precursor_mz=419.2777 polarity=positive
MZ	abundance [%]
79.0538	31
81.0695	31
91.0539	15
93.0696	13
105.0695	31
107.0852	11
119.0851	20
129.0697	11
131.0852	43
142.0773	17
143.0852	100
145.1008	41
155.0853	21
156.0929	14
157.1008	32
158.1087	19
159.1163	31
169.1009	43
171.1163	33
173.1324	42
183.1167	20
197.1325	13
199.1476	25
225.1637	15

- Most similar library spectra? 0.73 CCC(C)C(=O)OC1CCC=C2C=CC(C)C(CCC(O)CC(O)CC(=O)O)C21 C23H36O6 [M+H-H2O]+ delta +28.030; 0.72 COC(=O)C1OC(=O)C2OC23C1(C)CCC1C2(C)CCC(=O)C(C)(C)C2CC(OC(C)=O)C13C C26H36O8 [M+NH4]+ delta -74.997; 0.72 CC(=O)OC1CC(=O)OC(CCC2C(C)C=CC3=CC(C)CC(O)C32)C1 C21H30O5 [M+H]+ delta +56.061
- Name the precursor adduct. [M+H-H2O]+
- Possible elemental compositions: C26H41FO2S (-0.3 ppm), C19H41FN6S2 (-1.9 ppm), C19H38F2N6OS (+3.2 ppm), C25H40O6 (-3.4 ppm), C21H44N2O3S2 (+3.8 ppm); 21 CHNOPSFCl formulas within 5 ppm
- Which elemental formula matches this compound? C25H40O6
- Looking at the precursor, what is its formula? C25H39O5+
- Which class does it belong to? Hydroxy acids and derivatives / Medium-chain hydroxy acids and derivatives
- Inferred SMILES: CCC(C)(C)C(=O)OC1CC(C)C=C2C=CC(C)C(CCC(O)CC(O)CC(=O)O)C21
- Chemical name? Simvastatin acid
- Instrument: Orbitrap ID-X
- Which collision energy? 60% (normalized)
